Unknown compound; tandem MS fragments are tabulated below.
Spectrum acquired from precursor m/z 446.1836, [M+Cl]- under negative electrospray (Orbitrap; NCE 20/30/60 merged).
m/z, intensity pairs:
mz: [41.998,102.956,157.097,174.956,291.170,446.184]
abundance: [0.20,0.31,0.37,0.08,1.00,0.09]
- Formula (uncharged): C23H29N3O4
- Connectivity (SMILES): C1(NC(=O)NCCc2ccc(OC)cc2)CCCC(OC(=O)Nc2ccccc2)C1
